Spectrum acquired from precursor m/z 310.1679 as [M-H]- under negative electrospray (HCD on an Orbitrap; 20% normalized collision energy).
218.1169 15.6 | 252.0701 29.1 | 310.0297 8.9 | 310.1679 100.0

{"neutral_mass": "311.1746", "formula": "C17H21N5O", "precursor_ion": "C17H20N5O-", "fragments": "218.1169 C11H14N4O-", "rdbe": "10", "groups": "amide, primary amine, pyridine, pyrazole", "smiles": "NC1CC2CC(C(=O)Nc3cnn(Cc4cccnc4)c3)CC12"}
